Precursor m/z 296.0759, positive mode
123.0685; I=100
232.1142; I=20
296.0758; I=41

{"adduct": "[M+H]+", "neutral_mass": "295.0678", "formula": "C14H14FNO3S", "precursor_ion": "C14H15FNO3S+", "groups": "sulfone, benzene ring, pyridine, aryl fluoride", "smiles": "Cn1ccc(CS(=O)(=O)Cc2ccccc2F)cc1=O", "instrument": "Bruker timsTOF Pro 2", "collision_energy": "20 eV", "ccs": "167.0"}
